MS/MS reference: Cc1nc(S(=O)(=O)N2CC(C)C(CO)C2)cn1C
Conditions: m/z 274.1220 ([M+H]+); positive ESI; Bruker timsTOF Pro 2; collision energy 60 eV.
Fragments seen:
[95.0611, 1.00] [96.0812, 0.86] [80.0500, 0.73] [82.0658, 0.44] [81.0577, 0.42] [74.0065, 0.29] [96.0690, 0.29] [101.0171, 0.22]
CCS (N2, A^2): 158.8
